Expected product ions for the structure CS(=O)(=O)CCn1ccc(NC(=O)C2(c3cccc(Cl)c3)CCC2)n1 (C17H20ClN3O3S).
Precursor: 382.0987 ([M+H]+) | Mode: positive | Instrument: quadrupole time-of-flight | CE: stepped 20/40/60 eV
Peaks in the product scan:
- INTENSE (> 30 %): 137.016	165.047	382.100
- MODERATE (5–30 %): 102.047	107.017	115.055	116.062	125.016	129.070	130.078	151.031	190.065	257.072	336.058	354.068	364.089
- FAINT (≤ 5 %): 84.056	256.064
